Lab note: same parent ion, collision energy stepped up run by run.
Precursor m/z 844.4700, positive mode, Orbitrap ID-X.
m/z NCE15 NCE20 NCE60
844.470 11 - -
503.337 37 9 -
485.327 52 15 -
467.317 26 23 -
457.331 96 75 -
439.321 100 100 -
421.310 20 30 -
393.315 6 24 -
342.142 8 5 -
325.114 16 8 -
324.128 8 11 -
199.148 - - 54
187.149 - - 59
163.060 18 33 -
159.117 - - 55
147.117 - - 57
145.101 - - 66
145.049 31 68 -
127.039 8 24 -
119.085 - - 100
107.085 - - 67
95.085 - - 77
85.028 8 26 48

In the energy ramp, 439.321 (C29H43O3+) starts as the base peak and 119.085 (C9H11+) ends as it.
{"adduct": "[M+NH4]+", "fragments": "503.337 C30H47O6+, 485.327 C30H45O5+, 467.317 C30H43O4+, 457.331 C29H45O4+, 439.321 C29H43O3+, 421.310 C29H41O2+, 393.315 C28H41O+, 325.114 C12H21O10+", "formula": "C42H66O16", "smiles": "CC1CCC2(C(=O)OC3OC(COC4OC(CO)C(O)C(O)C4O)C(O)C(O)C3O)CCC3(C)C(=CCC4C5(C)CCC(O)C(C)(C(=O)O)C5CCC43C)C2C1(C)O"}
